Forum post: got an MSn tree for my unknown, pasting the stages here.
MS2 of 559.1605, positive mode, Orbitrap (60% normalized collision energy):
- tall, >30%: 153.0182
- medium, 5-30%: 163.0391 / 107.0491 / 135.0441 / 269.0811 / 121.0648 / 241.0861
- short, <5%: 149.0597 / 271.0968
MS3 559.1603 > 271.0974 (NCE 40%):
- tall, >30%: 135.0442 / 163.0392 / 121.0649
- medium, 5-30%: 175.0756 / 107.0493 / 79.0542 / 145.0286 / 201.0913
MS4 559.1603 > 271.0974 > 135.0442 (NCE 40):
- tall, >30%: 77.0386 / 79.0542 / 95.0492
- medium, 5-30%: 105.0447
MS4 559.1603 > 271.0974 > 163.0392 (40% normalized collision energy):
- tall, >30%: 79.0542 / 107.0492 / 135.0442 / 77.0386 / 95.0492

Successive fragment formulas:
C31H27O10+ -(C15H12O6)-> C16H15O4+ -(C8H8O2)-> C8H7O2+
C31H27O10+ -(C15H12O6)-> C16H15O4+ -(C7H8O)-> C9H7O3+
{"adduct": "[M+H]+", "formula": "C31H26O10", "smiles": "C1(c2c(O)cc3c(c2O)CC(O)C(c2ccc(O)cc2)O3)C(=O)c2c(O)cc(O)cc2OC1c1ccc(OC)cc1"}
